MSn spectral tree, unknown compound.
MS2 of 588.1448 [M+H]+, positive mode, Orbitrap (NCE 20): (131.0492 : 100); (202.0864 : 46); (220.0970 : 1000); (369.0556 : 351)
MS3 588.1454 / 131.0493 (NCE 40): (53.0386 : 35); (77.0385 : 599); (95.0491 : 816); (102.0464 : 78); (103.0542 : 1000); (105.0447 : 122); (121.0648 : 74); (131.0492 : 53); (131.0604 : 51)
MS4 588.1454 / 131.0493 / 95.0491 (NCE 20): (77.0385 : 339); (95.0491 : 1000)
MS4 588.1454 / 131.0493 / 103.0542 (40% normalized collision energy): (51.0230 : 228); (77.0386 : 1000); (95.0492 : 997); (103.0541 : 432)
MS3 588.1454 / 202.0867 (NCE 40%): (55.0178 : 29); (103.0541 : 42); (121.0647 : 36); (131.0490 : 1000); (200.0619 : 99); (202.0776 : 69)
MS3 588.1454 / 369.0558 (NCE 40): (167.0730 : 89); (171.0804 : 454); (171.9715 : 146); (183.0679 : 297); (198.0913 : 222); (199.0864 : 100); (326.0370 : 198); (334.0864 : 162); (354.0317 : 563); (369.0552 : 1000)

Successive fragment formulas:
C32H28Cl2N3O4+, minus C23H21Cl2N3O3 gives C9H7O+, minus C3 gives C6H7O+
C32H28Cl2N3O4+, minus C23H21Cl2N3O3 gives C9H7O+, minus CO gives C8H7+
C32H28Cl2N3O4+, minus C20H16Cl2N2O2 gives C12H12NO2+
C32H28Cl2N3O4+, minus C12H13NO3 gives C20H15Cl2N2O+
Q: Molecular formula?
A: C32H27Cl2N3O4
Q: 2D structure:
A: c1(C(C)n2nc(-c3cc(Cl)cc(Cl)c3)cc2-c2ccc3cc(OC)ccc3c2)ccc(C(=O)NCCC(=O)O)cc1
